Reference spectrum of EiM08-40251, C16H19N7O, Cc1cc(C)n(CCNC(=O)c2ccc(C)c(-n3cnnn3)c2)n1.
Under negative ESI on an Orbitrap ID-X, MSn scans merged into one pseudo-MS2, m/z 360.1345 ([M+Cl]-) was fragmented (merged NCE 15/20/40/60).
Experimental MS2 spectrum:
{"msms": {"41.0144": 26,"95.0613": 532,"130.0537": 86,"131.0612": 97,"156.0566": 57,"170.0723": 76,"174.0672": 35,"186.0672": 231,"200.0826": 302,"296.1516": 361,"324.1580": 277,"360.1345": 999}}
